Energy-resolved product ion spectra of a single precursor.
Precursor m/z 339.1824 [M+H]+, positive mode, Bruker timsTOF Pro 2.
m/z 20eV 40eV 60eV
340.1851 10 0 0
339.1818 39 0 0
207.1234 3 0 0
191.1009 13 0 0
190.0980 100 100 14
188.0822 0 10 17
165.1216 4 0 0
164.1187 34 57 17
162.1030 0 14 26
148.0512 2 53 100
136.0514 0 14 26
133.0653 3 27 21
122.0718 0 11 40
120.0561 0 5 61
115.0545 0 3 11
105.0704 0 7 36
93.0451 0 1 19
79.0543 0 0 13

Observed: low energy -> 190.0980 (C10H12N3O+) base peak; high energy -> 148.0512 (C7H6N3O+) base peak.
{"formula": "C19H22N4O2", "smiles": "N1(c2ncccc2NC(=O)NC2c3ccccc3CC2O)CCCC1"}
